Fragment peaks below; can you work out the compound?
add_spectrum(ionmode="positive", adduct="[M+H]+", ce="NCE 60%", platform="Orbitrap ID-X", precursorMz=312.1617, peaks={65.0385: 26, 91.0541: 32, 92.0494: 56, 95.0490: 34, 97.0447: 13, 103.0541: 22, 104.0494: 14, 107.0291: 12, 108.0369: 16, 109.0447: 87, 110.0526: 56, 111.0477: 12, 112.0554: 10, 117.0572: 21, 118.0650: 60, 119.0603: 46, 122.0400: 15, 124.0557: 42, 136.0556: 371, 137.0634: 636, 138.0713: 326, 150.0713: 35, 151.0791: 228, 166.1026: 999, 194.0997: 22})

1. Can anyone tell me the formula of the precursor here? C17H19FN5+
2. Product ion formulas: 166.1026 C10H13FN+, 151.0791 C9H10FN+, 138.0713 C8H9FN+, 137.0634 C8H8FN+, 136.0556 C8H7FN+
3. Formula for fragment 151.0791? C9H10FN+
4. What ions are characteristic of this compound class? 109.0447 = fluorobenzyl; 91.0541 = benzyl/tropylium
5. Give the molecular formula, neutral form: C17H18FN5
6. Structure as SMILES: CCc1cc(NC(C)c2nnnn2-c2ccccc2)ccc1F
